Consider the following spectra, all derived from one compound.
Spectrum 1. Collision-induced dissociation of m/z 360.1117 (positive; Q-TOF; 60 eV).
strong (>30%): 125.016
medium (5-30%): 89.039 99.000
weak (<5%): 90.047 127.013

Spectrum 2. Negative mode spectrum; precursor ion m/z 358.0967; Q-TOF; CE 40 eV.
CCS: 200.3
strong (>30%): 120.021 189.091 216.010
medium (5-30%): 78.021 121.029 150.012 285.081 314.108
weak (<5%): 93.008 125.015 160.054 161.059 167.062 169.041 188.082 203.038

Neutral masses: 359.1044 from 360.1117 as [M+H]+; 359.1040 from 358.0967 as [M-H]-.
FORMULA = C18H18ClN3O3
FRAGMENTS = from the [M+H]+ precursor, 125.016 C7H6Cl+; 90.047 C7H6+; 89.039 C7H5+
SMILES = c1ccc(CN(C(=O)c2cnc(C(=O)O)cn2)C2CCCC2)c(Cl)c1
